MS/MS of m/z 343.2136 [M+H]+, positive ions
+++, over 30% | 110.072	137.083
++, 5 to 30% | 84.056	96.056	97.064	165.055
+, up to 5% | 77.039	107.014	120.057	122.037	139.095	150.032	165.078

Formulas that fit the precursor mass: C10H28FN8O2P (+1.9 ppm), C19H26N4O2 (+2.2 ppm), C18H30O6 (+6.1 ppm), C16H32F2O3S (+6.7 ppm); 33 CHNOPSFCl formulas within 10 ppm
Formula: C19H26N4O2
Tentative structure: Cc1ccc(C(C)C)cc1OC(C)C(=O)N1CCn2c(C)nnc2C1
Instrument: Bruker timsTOF Pro 2
Which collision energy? 60 eV
Collision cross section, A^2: 177.6
